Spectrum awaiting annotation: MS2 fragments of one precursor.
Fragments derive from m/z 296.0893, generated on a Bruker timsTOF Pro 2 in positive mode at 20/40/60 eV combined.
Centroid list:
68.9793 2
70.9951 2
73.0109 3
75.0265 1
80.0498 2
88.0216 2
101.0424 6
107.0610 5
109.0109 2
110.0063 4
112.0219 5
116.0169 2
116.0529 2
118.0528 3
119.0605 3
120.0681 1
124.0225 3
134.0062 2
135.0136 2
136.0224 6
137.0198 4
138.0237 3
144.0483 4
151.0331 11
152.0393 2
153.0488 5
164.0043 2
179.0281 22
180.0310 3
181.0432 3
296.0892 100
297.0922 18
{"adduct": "[M+H]+", "neutral_mass": "295.0813", "fragments": "179.0281 C8H7N2OS+, 151.0331 C7H7N2S+, 136.0224 C7H6NS+", "formula": "C13H17N3OS2", "groups": "amide, thioether, thiophene, pyrazole", "smiles": "C1CSCCN(C(=O)c2cc3c(C)nn(C)c3s2)C1"}
